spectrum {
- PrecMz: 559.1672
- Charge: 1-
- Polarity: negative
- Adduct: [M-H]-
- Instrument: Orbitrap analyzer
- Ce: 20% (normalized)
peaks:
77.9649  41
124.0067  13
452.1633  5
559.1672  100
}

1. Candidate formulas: C24H31F2N2O9P (+1.7 ppm), C25H24F4N8OS (+2.7 ppm), C26H38Cl2F4S2 (+3.0 ppm), C26H32N4O6S2 (-3.3 ppm), C29H26ClF5N4 (-3.8 ppm); 332 CHNOPSFCl formulas within 5 ppm
2. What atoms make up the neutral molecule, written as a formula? C26H32N4O6S2
3. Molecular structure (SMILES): CCNS(=O)(=O)NC(=O)c1csc(CN(CCCc2ccccc2)C(=O)c2cc(OC)c(C)c(OC)c2)n1
